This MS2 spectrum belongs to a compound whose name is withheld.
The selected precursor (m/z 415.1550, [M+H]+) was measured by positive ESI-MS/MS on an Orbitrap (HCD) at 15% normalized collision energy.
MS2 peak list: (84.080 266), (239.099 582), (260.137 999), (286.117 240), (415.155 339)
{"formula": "C19H19F5N4O", "smiles": "CN(c1ncccc1C(F)(F)F)C1CCCN(C(=O)Nc2c(F)cccc2F)C1"}
